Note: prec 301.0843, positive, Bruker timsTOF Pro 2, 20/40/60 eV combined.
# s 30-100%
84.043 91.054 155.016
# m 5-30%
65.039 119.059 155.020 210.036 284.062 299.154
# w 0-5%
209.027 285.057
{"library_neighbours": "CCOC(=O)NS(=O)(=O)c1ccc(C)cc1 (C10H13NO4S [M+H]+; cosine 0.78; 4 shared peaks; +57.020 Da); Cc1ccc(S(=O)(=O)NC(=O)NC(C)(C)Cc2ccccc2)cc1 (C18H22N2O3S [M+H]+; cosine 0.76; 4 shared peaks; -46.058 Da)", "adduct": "[M+H]+", "formula": "C12H16N2O5S", "neutral_losses": "H3N (ammonia) to 284.062", "groups": "carboxylic acid; amide; sulfonamide; benzene ring", "smiles": "Cc1ccc(S(=O)(=O)NC(CCC(N)=O)C(=O)O)cc1"}
